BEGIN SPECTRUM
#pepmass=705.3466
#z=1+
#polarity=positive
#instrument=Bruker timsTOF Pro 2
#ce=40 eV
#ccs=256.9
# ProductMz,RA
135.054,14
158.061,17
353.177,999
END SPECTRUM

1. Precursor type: [2M+H]+
2. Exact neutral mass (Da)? 352.1699
3. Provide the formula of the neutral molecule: C20H21FN4O
4. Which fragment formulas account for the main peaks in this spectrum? 353.177 C20H22FN4O+
